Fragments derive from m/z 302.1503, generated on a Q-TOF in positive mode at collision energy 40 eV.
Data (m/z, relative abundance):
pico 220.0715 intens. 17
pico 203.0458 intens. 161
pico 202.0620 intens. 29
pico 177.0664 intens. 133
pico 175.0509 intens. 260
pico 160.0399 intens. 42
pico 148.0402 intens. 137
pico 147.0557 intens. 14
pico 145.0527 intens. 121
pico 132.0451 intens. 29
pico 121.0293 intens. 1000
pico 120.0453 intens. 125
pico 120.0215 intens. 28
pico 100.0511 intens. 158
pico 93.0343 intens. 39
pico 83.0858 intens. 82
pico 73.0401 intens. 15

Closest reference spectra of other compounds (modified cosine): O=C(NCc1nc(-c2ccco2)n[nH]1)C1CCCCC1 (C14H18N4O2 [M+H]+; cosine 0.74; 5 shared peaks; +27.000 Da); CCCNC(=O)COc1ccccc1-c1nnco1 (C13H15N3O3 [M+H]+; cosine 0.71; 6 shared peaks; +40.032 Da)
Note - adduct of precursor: [M+H]+
Which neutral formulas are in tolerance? C16H19N3O3 (+1.3 ppm), C13H26ClF2NS (-4.1 ppm), C11H20ClN7O (+4.1 ppm); 31 CHNOPSFCl formulas within 10 ppm
Which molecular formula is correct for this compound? C16H19N3O3
Formula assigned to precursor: C16H20N3O3+
Which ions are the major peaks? 203.0458 C10H7N2O3+; 175.0509 C9H7N2O2+; 100.0511 C3H6N3O+
Deduced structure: C(C(=O)NC1CCCCC1)c1noc(-c2ccccc2O)n1
